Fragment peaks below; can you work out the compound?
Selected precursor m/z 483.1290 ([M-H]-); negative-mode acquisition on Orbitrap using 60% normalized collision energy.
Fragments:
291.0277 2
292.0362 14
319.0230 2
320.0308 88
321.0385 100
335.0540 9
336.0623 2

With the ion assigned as [M-H]-, the free molecule has mass 483.1290 + 1.0073 = 484.1363.
211 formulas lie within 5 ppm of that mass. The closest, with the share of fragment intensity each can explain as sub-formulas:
C16H34FO9PS2 -0.6 ppm, 100%
C24H19F3N4O4 +0.9 ppm, 100%
C25H24O10 -1.4 ppm, 100%
Result: C25H24O10 (-1.4 ppm, RDBE 14). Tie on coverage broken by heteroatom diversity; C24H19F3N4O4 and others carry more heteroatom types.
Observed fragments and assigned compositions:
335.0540 C19H11O6-, loss of C6H12O4
321.0385 C18H9O6-, loss of C7H14O4
292.0362 C17H8O5-, loss of C8H15O5
Solution: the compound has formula C25H24O10 and SMILES O(C)c1c(-c2ccc(O)cc2)cc(OC)c2c1oc1cc(O)c(OC3OC(CO)C(O)C3O)cc12.
Assigned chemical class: Organic oxygen compounds > Organooxygen compounds > Carbohydrates and carbohydrate conjugates
